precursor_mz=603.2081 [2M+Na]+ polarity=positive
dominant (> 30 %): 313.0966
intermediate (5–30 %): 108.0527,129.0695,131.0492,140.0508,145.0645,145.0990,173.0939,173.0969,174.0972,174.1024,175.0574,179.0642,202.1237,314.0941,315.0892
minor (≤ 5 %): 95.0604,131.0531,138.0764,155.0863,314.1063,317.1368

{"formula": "C15H18N2O2S", "precursor_ion": "C30H36N4NaO4S2+", "smiles": "Cc1cnc(C(C)(C)NC(=O)Cc2cccc(O)c2)s1", "instrument": "Bruker timsTOF Pro 2", "collision_energy": "60 eV", "ccs": "239.7"}
